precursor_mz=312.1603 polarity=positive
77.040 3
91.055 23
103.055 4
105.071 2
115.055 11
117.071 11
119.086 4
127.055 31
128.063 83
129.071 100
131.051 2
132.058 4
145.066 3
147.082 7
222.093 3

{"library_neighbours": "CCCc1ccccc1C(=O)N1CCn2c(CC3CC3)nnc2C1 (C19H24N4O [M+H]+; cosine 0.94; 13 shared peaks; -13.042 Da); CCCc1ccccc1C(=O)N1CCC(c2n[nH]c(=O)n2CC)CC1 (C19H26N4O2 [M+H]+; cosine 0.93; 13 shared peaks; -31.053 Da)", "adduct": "[M+H]+", "formula": "C19H21NO3", "precursor_ion": "C19H22NO3+", "fragments": "129.071 C10H9+; 128.063 C10H8+; 127.055 C10H7+", "diagnostic_ions": "91.055 = benzyl/tropylium, 77.040 = phenyl", "smiles": "c1ccc(C(C)C(=O)O)cc1NC(=O)c1ccccc1C(C)C", "name": "2-{3-[2-(propan-2-yl)benzamido]phenyl}propanoic acid", "instrument": "Bruker timsTOF Pro 2", "collision_energy": "60 eV", "ccs": "177.3"}
